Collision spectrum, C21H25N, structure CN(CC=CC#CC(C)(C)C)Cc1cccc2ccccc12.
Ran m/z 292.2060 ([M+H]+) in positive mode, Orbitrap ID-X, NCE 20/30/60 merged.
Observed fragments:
{44.049 -> 24; 79.054 -> 30; 91.054 -> 56; 93.070 -> 126; 115.054 -> 50; 141.070 -> 999; 292.207 -> 51}
